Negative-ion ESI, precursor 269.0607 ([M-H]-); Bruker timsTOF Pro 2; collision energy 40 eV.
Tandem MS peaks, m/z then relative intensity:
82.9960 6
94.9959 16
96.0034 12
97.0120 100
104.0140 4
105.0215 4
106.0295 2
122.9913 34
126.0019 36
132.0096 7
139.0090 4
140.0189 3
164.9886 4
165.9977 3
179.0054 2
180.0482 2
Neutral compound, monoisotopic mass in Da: 270.0674. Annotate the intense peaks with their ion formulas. 164.9886 C7H3NO2S-, 140.0189 C6H6NOS-, 126.0019 C5H4NOS-, 122.9913 C6H3OS-, 97.0120 C5H5S-, 96.0034 C5H4S-, 94.9959 C5H3S-, 82.9960 C4H3S-. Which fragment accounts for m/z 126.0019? C5H4NOS-. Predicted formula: C11H14N2O4S. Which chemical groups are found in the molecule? carboxylic acid, amide, thiophene. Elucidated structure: CCCN(CC(=O)O)C(=O)c1ccc(C(N)=O)s1.
